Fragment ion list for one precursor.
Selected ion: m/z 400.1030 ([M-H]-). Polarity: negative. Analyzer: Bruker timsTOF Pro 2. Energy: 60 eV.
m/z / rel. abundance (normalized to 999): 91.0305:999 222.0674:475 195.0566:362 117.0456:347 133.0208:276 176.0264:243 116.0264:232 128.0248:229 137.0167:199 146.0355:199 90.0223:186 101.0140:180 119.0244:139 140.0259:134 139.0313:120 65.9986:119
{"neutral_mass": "401.1100", "formula": "C19H14F3N5O2", "groups": "amide, nitrile, benzene ring, pyrrolidine, trifluoromethyl", "smiles": "N#Cc1ccc(C(=O)N2CCC(c3nc(-c4ccccc4)no3)(C(F)(F)F)C2)[nH]1", "name": "5-[3-(3-phenyl-1,2,4-oxadiazol-5-yl)-3-(trifluoromethyl)pyrrolidine-1-carbonyl]-1H-pyrrole-2-carbonitrile"}
